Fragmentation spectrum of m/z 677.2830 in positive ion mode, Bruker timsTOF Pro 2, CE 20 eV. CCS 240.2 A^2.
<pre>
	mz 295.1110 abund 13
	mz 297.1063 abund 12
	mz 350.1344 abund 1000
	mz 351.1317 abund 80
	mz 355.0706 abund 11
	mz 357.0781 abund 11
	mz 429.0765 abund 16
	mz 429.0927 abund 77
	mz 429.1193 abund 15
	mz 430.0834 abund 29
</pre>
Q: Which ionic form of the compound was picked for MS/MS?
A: [2M+Na]+
Q: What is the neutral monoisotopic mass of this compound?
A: 327.1471
Q: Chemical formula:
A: C19H21NO4
